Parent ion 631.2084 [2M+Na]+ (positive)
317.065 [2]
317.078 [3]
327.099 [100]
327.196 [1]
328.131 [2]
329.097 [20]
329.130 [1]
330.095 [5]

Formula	C15H17ClN4O
Instrument	Bruker timsTOF Pro 2
Collision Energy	20/40/60 eV combined
Ccs	235.5
